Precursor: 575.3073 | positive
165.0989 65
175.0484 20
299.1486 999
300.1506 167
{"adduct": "[2M+Na]+", "formula": "C14H20N4O2", "fragments": "299.1486 C14H20N4NaO2+", "smiles": "NC(=O)CC1CCCCN1C(=O)c1cc(C2CC2)[nH]n1", "name": "2-[1-(5-cyclopropyl-1H-pyrazole-3-carbonyl)piperidin-2-yl]acetamide", "instrument": "Bruker timsTOF Pro 2", "collision_energy": "60 eV", "ccs": "236.4"}
